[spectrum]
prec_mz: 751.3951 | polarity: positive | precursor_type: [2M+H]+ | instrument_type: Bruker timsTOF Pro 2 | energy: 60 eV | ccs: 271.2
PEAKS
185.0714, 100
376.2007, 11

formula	C23H25N3O2
fragments	376.2007 C23H26N3O2+; 185.0714 C11H9N2O+
smiles	C(Oc1ccccc1)C1CCN(C(=O)c2ccc(-n3ccc(C)n3)cc2)CC1
